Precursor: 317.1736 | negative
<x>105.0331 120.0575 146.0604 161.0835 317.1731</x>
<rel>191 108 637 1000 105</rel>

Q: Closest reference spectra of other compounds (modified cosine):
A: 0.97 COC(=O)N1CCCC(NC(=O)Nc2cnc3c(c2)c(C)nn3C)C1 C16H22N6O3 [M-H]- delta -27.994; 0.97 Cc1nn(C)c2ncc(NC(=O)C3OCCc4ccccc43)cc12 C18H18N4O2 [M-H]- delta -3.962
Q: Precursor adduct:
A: [M-H]-
Q: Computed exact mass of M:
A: 318.1804
Q: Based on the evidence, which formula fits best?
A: C15H22N6O2
Q: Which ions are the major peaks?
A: 161.0835 C8H9N4-
Q: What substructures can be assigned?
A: tertiary amine, urea, pyridine, morpholine, pyrazole
Q: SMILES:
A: Cc1nn(C)c2ncc(NC(=O)NCCN3CCOCC3)cc12
Q: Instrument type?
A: Bruker timsTOF Pro 2
Q: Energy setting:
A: 20/40/60 eV combined
Q: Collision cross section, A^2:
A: 186.8
